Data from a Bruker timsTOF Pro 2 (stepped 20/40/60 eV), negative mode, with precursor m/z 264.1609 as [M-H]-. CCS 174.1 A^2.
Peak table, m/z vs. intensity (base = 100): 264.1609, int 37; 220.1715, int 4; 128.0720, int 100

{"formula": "C15H23NO3", "smiles": "CC1CCC(=CC(=O)N2CCC(C)(C(=O)O)C2)CC1"}
